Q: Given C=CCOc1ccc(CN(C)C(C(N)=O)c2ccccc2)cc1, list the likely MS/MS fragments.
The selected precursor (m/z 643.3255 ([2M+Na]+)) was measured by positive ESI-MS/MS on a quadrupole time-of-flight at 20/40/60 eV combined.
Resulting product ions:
tall [above 30% of base peak]	333.157 [C19H22N2NaO2+]
medium [5-30%]	147.080 [C10H11O+] / 117.069 [C9H9+]
short [below 5%]	119.083
